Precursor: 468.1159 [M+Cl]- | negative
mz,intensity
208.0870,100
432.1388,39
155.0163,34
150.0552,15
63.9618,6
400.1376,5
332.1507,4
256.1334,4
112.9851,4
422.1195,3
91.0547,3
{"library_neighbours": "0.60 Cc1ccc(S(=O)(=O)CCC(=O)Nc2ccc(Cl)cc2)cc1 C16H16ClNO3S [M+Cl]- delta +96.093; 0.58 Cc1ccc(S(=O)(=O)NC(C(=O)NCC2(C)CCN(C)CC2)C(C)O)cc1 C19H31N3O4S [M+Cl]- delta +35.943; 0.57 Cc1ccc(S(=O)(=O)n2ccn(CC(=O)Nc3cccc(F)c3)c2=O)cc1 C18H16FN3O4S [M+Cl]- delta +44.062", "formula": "C24H23N3O3S", "groups": "amide, sulfone, benzene ring, imidazole", "smiles": "Cc1ccc(S(=O)(=O)CCCC(=O)Nc2ccccc2-c2nc3ccccc3[nH]2)cc1", "instrument": "Orbitrap ID-X", "collision_energy": "stepped or merged NCE 15/20/60"}
